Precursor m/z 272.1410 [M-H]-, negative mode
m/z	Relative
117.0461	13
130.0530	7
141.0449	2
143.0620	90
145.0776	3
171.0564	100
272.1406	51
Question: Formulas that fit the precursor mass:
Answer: C15H19N3O2 (+2.0 ppm), C13H24NO3P (-4.0 ppm), C10H20ClN7 (+5.1 ppm), C10H19F4N3O (+6.8 ppm); 12 CHNOPSFCl formulas within 10 ppm
Question: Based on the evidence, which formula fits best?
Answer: C15H19N3O2
Question: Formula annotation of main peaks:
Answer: 171.0564 C10H7N2O-; 143.0620 C9H7N2-; 130.0530 C8H6N2-; 117.0461 C7H5N2-
Question: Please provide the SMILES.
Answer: O=C(CCc1nc2ccccc2[nH]1)N1CCCC(O)C1
Question: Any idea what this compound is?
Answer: 3-(1H-1,3-benzodiazol-2-yl)-1-(3-hydroxypiperidin-1-yl)propan-1-one
Question: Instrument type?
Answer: Bruker timsTOF Pro 2
Question: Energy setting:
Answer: stepped 20/40/60 eV
Question: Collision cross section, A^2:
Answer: 162.7
